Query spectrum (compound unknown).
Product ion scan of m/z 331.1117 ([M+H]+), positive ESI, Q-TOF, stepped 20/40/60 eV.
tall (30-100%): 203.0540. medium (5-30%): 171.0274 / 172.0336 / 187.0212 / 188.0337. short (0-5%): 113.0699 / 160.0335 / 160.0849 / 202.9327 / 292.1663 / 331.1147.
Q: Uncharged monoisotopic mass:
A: 330.1038
Q: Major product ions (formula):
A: 203.0540 C12H11OS+, 187.0212 C11H7OS+, 172.0336 C11H8S+, 171.0274 C11H7S+, 113.0699 C5H9N2O+
Q: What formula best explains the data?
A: C17H18N2O3S
Q: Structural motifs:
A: amide; lactam; methoxy; benzene ring; thiophene
Q: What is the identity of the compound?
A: (2R)-N-{[5-(4-methoxyphenyl)thiophen-2-yl]methyl}-5-oxopyrrolidine-2-carboxamide
Q: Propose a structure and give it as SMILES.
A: COc1ccc(-c2ccc(CNC(=O)C3CCC(=O)N3)s2)cc1
